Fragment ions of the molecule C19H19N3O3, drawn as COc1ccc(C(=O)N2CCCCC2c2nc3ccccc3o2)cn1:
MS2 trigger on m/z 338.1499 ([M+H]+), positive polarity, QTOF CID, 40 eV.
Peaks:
masses = [136.0400, 108.0449, 95.0133, 80.0503]
heights = [1.00, 0.09, 0.08, 0.02]
Collision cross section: 181.6
